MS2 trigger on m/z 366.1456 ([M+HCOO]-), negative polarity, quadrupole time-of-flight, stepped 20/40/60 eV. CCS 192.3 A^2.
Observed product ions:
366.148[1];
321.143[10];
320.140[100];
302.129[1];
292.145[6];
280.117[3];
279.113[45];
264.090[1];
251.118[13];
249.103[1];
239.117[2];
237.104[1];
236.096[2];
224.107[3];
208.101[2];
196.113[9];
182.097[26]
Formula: C19H19N3O2
Smiles: N#CCC1(O)CN(C(=O)c2cc(C3CC3)nc3ccc(C)cc23)C1
